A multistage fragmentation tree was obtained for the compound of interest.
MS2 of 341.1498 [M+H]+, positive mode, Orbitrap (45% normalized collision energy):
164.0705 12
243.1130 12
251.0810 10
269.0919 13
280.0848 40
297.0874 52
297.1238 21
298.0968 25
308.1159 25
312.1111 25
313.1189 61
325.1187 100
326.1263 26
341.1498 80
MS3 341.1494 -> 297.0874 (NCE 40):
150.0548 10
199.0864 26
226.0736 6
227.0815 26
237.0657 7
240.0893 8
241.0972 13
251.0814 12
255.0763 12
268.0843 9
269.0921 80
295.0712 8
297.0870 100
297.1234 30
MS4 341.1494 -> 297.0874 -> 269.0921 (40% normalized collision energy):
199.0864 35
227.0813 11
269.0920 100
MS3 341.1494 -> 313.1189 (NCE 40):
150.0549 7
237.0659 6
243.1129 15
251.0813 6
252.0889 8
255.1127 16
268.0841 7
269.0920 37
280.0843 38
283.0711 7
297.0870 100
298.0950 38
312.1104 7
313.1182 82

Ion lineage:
C19H21N2O4+ -(C3H8)-> C16H13N2O4+ -(CO)-> C15H13N2O3+
C19H21N2O4+ -(C2H4)-> C17H17N2O4+
Formula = C19H20N2O4
Smiles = CCOc1ccc(-c2[nH]ncc2-c2ccc(OC)c(OC)c2)c(O)c1
